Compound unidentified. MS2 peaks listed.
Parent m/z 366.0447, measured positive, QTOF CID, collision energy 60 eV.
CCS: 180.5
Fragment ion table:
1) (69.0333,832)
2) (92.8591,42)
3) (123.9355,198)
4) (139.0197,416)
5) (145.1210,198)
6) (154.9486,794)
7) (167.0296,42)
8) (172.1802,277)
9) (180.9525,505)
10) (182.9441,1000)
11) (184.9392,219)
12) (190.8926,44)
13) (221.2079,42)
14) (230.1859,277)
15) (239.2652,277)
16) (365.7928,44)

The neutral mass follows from [M+H]+ as 366.0447 - 1.0073 = 365.0374 Da.
The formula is C15H16BrN3O3 (-0.2 ppm, RDBE 9).
Interpretation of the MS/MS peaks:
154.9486 C6H4Br+, loss of C9H13N3O3
69.0333 C4H5O+, loss of C11H12BrN3O2
Matched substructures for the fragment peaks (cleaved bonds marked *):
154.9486 *c1cccc(Br)c1
69.0333 *C1CCOC1*
Answer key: N-{[5-(3-bromophenyl)-1,2,4-oxadiazol-3-yl]methyl}-2-methyloxolane-3-carboxamide (C15H16BrN3O3); SMILES CC1OCCC1C(=O)NCc1noc(-c2cccc(Br)c2)n1
Configuration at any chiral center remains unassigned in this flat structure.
